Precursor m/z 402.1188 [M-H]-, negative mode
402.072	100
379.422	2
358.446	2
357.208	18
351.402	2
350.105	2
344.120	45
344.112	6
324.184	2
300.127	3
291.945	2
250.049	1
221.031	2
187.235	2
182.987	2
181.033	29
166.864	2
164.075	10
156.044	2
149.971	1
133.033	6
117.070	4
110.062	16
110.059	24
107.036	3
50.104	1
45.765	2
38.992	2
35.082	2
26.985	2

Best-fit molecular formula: C21H22FNO4S
Major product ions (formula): 344.112 C19H19FNO2S-; 181.033 C9H9O2S-; 117.070 C9H9-; 110.059 C6H8NO-
Translate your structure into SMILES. C1COCCC1(NC(=O)C1CCS(=O)(=O)c2ccccc21)c1cccc(F)c1
Instrument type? Bruker timsTOF Pro 2
CE: 20/40/60 eV combined
CCS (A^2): 199.5
